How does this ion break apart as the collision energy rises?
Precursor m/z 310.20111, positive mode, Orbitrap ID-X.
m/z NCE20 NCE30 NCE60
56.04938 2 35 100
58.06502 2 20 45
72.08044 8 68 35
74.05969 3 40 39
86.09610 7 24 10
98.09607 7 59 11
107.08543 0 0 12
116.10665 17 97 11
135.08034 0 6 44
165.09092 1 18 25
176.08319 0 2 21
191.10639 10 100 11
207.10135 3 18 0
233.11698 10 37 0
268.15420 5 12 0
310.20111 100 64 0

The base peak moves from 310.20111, C17H28NO4+, at the lowest energy to 56.04938, C3H6N+, at the highest.
{"adduct": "[M+H]+", "formula": "C17H27NO4", "class": "Benzenoids / Phenol esters", "name": "Metipranolol", "smiles": "CC(=O)Oc1c(C)cc(OCC(O)CNC(C)C)c(C)c1C"}
